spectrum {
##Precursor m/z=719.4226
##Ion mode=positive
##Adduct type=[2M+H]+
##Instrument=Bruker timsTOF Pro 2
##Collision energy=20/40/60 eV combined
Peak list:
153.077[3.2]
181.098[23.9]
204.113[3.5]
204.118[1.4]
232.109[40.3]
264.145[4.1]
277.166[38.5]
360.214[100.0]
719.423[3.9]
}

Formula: C17H25N7O2
Fragments: 360.214 C17H26N7O2+; 277.166 C14H21N4O2+; 264.145 C12H18N5O2+; 232.109 C12H14N3O2+; 204.113 C11H14N3O+; 181.098 C9H13N2O2+; 153.077 C6H9N4O+
Smiles: CCN1C(=O)CC(C(=O)NCCn2cnnc2C)C1c1cnn(C)c1C
